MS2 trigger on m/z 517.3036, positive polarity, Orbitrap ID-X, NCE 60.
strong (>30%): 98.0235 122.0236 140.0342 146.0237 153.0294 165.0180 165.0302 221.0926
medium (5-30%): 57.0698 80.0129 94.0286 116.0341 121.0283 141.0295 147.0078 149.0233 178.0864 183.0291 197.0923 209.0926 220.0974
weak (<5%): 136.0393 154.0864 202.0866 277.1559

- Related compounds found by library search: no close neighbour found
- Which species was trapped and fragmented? [M+H]+
- Give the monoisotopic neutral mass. 516.2948
- Formula: C27H40N4O6
- State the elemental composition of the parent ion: C27H41N4O6+
- Anything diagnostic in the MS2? 57.0698 = butyl cation
- How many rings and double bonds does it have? 10
- Structural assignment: CCCCN1C(=O)C(=CC=CC2C(=O)N(CCCC)C(=O)N(CCCC)C2=O)C(=O)N(CCCC)C1=O
- Putative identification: DiBAC4(3)
